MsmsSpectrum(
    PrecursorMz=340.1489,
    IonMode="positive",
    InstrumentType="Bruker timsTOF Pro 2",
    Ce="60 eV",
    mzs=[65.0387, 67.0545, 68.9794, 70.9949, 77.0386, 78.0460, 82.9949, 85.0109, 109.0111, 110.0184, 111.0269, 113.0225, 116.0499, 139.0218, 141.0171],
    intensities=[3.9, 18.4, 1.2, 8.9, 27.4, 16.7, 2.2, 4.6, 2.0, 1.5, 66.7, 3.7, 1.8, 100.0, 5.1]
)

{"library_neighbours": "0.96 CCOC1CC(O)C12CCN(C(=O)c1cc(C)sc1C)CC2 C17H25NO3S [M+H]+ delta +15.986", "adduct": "[M+H]+", "formula": "C19H21N3OS", "precursor_ion": "C19H22N3OS+", "smiles": "Cc1cc(C(=O)N2CCN(Cc3ccc(C#N)cc3)CC2)c(C)s1"}
